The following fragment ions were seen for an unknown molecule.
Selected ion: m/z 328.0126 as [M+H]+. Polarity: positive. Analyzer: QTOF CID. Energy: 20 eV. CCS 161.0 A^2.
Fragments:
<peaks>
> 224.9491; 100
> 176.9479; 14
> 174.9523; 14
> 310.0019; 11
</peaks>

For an [M+H]+ ion, the uncharged species has mass 328.0126 - 1.0073 = 327.0053 Da.
91 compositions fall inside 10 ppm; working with C10H11F2NO5S2 (+2.0 ppm; RDBE 5).
Fragment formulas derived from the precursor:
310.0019 C10H10F2NO4S2+, loss of water (H2O)
224.9491 C6H3F2O3S2+, loss of C4H9NO2
176.9479 C5H2FO2S2+, loss of C5H10FNO3
174.9523 C5H3O3S2+, loss of C5H9F2NO2
Fragment-to-structure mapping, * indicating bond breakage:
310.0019 *C(=O)CCCNC(=O)c1sccc1S(=O)(=O)C(F)F
224.9491 *C(=O)c1sccc1S(=O)(=O)C(F)F
174.9523 *C(=O)c1sccc1S(*)(=O)=O
The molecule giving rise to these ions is O=C(O)CCCNC(=O)c1sccc1S(=O)(=O)C(F)F (C10H11F2NO5S2).
Be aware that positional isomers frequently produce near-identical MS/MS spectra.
